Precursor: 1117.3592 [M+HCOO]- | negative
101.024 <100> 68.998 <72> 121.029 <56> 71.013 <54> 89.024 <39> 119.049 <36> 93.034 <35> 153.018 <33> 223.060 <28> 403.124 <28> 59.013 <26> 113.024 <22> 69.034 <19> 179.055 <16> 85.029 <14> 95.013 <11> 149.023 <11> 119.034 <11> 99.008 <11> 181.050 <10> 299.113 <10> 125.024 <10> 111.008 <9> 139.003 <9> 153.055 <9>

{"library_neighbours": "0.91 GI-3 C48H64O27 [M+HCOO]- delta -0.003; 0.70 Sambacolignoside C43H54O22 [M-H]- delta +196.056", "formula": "C48H64O27", "fragments": "119.049 C8H7O-; 101.024 C4H5O3-; 89.024 C3H5O3-; 71.013 C3H3O2-; 68.998 C3HO2-", "rdbe": "17", "name": "Oleonuezhenide", "smiles": "CC=C1C(OC2OC(CO)C(O)C(O)C2O)OC=C(C(=O)OC)C1CC(=O)OCC1OC(OCCc2ccc(O)cc2)C(OC(=O)CC2C(C(=O)OC)=COC(OC3OC(CO)C(O)C(O)C3O)C2=CC)C(O)C1O", "main_genus": "Ligustrum", "instrument": "Orbitrap ID-X, MSn scans merged into one pseudo-MS2", "collision_energy": "NCE 15/20/40/60 merged"}
